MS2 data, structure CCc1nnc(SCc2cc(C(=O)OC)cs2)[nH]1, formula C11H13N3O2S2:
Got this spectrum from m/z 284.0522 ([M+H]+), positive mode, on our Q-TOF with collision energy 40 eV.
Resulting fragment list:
155.0167 100 C7H7O2S+
125.0062 86 C6H5OS+
97.0114 10 C5H5S+
94.9957 5 C5H3S+
122.9909 4 C6H3OS+
Ion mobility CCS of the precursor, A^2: 161.1
